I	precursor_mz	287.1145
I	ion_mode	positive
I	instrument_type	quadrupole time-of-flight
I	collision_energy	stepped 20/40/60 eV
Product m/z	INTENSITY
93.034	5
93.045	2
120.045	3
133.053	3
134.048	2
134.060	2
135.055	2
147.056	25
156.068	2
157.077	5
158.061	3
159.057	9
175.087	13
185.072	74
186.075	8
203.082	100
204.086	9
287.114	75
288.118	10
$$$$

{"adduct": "[M+H]+", "precursor_ion": "C14H15N4O3+", "fragments": "203.082 C11H11N2O2+, 185.072 C11H9N2O+, 175.087 C10H11N2O+, 159.057 C9H7N2O+, 147.056 C8H7N2O+", "formula": "C14H14N4O3", "rdbe": "10", "groups": "alcohol; benzene ring; pyrrolidine", "smiles": "Cc1noc(C2CC(O)CN2c2nc3ccccc3o2)n1"}
